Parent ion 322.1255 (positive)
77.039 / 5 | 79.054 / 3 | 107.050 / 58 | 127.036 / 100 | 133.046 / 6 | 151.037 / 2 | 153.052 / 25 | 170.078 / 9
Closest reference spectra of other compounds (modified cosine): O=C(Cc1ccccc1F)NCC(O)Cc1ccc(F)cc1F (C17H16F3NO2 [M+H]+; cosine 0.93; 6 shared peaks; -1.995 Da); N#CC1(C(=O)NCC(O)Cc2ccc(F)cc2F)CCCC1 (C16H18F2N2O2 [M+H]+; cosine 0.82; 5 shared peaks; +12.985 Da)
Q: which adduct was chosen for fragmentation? [M+H]+
Formula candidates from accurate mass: C17H17F2NO3 (+1.8 ppm), C12H21ClFN5S (-2.5 ppm), C7H15F4N7O3 (+3.0 ppm), C10H20N5O5P (-6.2 ppm), C10H22F3N3OS2 (+8.0 ppm); 46 CHNOPSFCl formulas within 10 ppm
Suggest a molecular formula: C17H17F2NO3
What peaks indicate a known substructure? 77.039 = phenyl
Which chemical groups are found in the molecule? amide, phenol, alcohol, benzene ring, aryl fluoride
Compound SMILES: O=C(Cc1cccc(O)c1)NCC(O)Cc1ccc(F)cc1F
Which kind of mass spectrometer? Bruker timsTOF Pro 2
Energy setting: 40 eV
Collision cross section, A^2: 173.6
